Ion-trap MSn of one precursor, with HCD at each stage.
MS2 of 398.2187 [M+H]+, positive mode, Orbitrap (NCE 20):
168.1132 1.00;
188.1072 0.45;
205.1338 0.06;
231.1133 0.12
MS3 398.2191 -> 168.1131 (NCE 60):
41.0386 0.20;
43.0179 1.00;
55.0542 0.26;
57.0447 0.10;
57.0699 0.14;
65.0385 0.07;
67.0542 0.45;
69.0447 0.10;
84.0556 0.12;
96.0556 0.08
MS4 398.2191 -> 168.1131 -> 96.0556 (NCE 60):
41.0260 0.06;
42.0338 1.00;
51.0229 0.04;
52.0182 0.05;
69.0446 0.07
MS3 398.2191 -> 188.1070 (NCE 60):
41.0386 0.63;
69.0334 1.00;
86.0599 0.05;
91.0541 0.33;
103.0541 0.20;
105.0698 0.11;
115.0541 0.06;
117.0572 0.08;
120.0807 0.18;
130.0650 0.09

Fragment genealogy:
C21H28N5O3+ -(C13H14N2O2)-> C8H14N3O+ -(C4H8O)-> C4H6N3+
C21H28N5O3+ -(C9H14N4O2)-> C12H14NO+
Give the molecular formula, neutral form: C21H27N5O3. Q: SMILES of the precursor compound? O=C(Nc1cnn(CC2CCCO2)c1)NC(CN1CCCC1=O)c1ccccc1.
